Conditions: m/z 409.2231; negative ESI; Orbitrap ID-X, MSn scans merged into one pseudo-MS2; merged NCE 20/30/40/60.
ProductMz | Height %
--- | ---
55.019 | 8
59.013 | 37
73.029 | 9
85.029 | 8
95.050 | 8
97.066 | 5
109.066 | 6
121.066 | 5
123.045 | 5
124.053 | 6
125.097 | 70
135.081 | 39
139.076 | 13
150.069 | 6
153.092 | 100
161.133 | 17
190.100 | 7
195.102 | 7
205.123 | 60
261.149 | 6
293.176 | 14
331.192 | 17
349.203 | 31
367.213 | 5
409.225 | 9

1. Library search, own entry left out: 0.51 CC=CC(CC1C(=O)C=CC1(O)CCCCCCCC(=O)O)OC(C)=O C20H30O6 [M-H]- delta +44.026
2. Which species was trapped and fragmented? [M-H]-
3. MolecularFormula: C22H34O7
4. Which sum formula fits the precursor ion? C22H33O7-
5. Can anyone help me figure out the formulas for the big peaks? 349.203 C20H29O5-; 331.192 C20H27O4-; 205.123 C13H17O2-; 161.133 C12H17-; 153.092 C9H13O2-; 135.081 C9H11O-; 125.097 C8H13O-; 59.013 C2H3O2-
6. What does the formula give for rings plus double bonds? 6
7. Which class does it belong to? Lipids and lipid-like molecules / Prenol lipids
8. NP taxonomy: Terpenoids / Diterpenoids / Labdane diterpenoids
9. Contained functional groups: ester; ketone; alcohol
10. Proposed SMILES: C=CC1(C)CC(=O)C2(O)C(C)(O1)C(O)C(OC(C)=O)C1C(C)(C)CCC(O)C12C
11. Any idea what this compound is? Isoforskolin
